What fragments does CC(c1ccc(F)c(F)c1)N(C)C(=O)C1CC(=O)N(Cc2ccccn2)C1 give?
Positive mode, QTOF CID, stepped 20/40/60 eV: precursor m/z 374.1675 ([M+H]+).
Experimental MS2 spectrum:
91.054, 4 = C7H7+ / 92.050, 36 = C6H6N+ / 101.039, 14 = C8H5+ / 109.076, 6 = C6H9N2+ / 121.045, 9 = C8H6F+ / 121.076, 63 = C7H9N2+ / 126.055, 6 = C6H8NO2+ / 141.051, 58 = C8H7F2+ / 203.082, 6 = C11H11N2O2+ / 216.113, 4 = C12H14N3O+ / 234.124, 41 = C12H16N3O2+ / 374.168, 100 = C20H22F2N3O2+
